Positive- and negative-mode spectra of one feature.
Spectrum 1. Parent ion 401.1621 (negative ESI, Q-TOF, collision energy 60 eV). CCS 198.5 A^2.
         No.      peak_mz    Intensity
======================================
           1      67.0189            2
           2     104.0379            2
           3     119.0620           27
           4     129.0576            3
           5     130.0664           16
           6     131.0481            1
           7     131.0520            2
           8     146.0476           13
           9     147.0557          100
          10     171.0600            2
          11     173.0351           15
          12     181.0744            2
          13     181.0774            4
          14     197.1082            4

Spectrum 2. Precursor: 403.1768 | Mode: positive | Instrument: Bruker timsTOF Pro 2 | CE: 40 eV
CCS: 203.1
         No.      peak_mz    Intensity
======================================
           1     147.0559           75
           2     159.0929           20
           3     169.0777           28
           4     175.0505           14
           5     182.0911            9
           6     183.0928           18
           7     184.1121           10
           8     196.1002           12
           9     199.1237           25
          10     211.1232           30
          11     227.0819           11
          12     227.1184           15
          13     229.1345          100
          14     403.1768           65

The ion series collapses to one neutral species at 402.1694 from 401.1621 as [M-H]-, 402.1695 from 403.1768 as [M+H]+.
Write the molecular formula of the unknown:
C23H22N4O3
What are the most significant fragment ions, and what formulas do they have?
from the [M-H]- precursor, 173.0351 C9H5N2O2-, 147.0557 C8H7N2O-, 146.0476 C8H6N2O-, 130.0664 C9H8N-, 119.0620 C7H7N2-
Report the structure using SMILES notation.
Cc1ccccc1-n1nccc1C1OCCC1C(=O)Nc1ccc2c(c1)CC(=O)N2
